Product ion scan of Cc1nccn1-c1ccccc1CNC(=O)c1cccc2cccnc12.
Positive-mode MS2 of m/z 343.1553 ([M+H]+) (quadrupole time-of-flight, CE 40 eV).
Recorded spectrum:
'103.0544' '2.5', '128.0501' '15.2', '130.0657' '16.4', '156.0451' '100.0', '171.0918' '3.0'
